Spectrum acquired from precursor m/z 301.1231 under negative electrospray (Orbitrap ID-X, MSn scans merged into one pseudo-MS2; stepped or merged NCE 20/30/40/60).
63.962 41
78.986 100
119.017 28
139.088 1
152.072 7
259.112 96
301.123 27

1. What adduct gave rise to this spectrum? [M-H]-
2. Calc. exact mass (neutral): 302.1300
3. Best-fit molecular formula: C13H22N2O4S
4. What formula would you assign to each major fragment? 259.112 C11H19N2O3S-, 78.986 CH3O2S-, 63.962 O2S-
5. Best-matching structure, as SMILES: CC(=O)N1CCCCC1C(=O)NCC1(S(C)(=O)=O)CC1
